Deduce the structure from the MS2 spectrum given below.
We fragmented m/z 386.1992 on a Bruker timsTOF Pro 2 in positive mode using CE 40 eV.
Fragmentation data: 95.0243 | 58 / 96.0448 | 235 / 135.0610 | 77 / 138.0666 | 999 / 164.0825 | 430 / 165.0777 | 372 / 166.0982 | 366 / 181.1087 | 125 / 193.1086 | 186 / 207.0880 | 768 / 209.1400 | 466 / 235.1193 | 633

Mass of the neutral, [M+H]+ basis: 386.1992 - 1.0073 = 385.1919 Da
Elemental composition C20H24FN5O2 (+1.4 ppm, RDBE 11), picked from 57 formulas within 10 ppm.
Product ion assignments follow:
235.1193 C11H15N4O2+, loss of C9H10FN
209.1400 C10H17N4O+, loss of C10H8FNO
207.0880 C9H11N4O2+, loss of C11H14FN
138.0666 C6H8N3O+, loss of C14H17FN2O
96.0448 C5H6NO+, loss of C15H19FN4O
Here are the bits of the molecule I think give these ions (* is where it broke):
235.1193 *C(=O)N1CCN(c2nccc(OCC)n2)CC1
209.1400 *N1CCN(c2nccc(OCC)n2)CC1
207.0880 *Oc1ccnc(N2CCN(C(*)=O)CC2)n1
138.0666 *N(*)c1nccc(OCC)n1
Match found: C20H24FN5O2 / CCOc1ccnc(N2CCN(C(=O)NC3CC3c3ccc(F)cc3)CC2)n1
